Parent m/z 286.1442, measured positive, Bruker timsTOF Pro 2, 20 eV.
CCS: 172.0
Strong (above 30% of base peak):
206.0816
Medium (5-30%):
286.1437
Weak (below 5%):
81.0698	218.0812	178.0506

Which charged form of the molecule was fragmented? [M+H-NH3]+
Monoisotopic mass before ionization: 302.1630
Candidate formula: C17H22N2O3
What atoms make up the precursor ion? C17H20NO3+
How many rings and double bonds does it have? 8
Which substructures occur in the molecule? amide; benzene ring
Molecular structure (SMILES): c1c(OCC)ccc(NC(=O)C2CC23CCCC3)c1C(N)=O
